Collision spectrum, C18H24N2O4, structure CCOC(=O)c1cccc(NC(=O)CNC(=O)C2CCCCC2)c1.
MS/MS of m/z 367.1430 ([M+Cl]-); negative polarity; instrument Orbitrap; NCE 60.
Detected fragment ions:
mz:
41.9980 91.0421 135.0318 136.0398 138.0916 149.0714 164.0707 166.0864 221.0921
Abundance:
3 9 34 2 2 3 100 28 43
label:
[CNO-] [C6H5N-] - [C7H6NO2-] [C8H12NO-] [C8H9N2O-] [C9H10NO2-] [C9H12NO2-] [C11H13N2O3-]
